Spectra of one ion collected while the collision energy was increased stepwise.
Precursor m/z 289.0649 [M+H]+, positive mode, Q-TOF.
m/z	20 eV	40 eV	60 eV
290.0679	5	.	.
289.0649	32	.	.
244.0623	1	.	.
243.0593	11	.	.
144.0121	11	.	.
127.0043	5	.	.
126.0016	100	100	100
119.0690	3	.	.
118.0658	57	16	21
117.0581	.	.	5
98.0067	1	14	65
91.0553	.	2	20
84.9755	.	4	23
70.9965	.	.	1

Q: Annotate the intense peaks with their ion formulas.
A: 243.0593 C13H11N2OS+, 126.0016 C5H4NOS+, 118.0658 C8H8N+, 98.0067 C4H4NS+, 91.0553 C7H7+
Q: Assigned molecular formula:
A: C14H12N2O3S
Q: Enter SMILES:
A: c1(C(=O)N2CC(C(=O)O)c3ccccc32)csc(C)n1
